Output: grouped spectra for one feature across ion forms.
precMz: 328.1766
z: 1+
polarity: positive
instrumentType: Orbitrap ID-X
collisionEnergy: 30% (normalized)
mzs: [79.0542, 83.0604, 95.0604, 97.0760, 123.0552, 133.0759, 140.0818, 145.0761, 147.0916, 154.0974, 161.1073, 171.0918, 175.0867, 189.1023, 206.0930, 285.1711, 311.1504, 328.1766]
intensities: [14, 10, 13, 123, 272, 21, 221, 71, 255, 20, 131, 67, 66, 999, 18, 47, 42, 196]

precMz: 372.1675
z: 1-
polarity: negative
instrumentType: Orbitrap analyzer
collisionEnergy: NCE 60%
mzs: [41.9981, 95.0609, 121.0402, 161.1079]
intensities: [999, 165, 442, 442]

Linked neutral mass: 327.1693 from 328.1766 as [M+H]+; 327.1693 from 372.1675 as [M+HCOO]-
FORMULA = C17H21N5O2
FRAGMENTS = from the [M+HCOO]- precursor, 161.1079 C10H13N2-; 121.0402 C6H5N2O-; 95.0609 C5H7N2-; 41.9981 CNO-
SMILES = C12CCC(c3ccnn3C)(C1)C2C(=O)NCCc1cnc(=O)[nH]c1
